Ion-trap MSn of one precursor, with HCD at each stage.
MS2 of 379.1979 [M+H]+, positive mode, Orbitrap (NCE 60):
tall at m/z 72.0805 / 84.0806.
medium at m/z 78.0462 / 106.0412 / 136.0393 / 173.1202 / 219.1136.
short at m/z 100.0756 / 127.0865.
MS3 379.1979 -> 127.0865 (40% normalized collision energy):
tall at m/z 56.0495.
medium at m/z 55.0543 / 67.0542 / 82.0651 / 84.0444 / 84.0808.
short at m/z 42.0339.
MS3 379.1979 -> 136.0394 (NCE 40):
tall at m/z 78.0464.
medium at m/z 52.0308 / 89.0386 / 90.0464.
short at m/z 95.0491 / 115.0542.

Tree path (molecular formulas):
C18H27N4O5+ -(C12H16N2O4)-> C6H11N2O+
C18H27N4O5+ -(C11H21N3O3)-> C7H6NO2+
formula: C18H26N4O5
class: Carboxylic acids and derivatives / Amino acids, peptides, and analogues
smiles: NC(CCCCNC(=O)OCc1ccc([N+](=O)[O-])cc1)C(=O)N1CCCC1
